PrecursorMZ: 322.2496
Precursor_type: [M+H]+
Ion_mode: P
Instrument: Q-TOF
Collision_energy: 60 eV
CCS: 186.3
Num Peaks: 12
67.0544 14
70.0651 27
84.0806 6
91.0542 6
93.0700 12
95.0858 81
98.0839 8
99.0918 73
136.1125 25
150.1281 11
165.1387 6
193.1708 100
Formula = C18H31N3O2
Smiles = O=C(CCN1CCN(C2CC3CCC2C3)CC1)N1CCOCC1
